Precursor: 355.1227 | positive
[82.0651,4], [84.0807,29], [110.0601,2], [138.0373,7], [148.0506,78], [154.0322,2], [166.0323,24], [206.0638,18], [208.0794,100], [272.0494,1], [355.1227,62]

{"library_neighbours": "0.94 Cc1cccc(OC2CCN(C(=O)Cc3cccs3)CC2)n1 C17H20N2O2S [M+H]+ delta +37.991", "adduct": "[M+H]+", "formula": "C18H18N4O2S", "diagnostic_ions": "84.0807 = tetrahydropyridinium (piperidine type)", "rdbe": "12", "groups": "amide, pyridine, piperidine, thiophene, pyrimidine", "smiles": "O=C(Cc1cccs1)N1CCC(n2cnc3ncccc3c2=O)CC1", "instrument": "Orbitrap ID-X", "collision_energy": "20% (normalized)"}
